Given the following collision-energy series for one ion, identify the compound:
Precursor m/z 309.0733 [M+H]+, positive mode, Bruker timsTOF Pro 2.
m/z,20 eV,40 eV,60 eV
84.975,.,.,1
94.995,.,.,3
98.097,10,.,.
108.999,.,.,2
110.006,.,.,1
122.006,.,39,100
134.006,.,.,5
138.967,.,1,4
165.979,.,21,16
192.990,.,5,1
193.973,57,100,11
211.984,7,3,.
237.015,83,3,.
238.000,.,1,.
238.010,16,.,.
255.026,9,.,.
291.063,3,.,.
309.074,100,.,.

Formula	C14H16N2O2S2
Smiles	CCC1CN(C(=O)c2csc(-c3cccs3)n2)CCO1
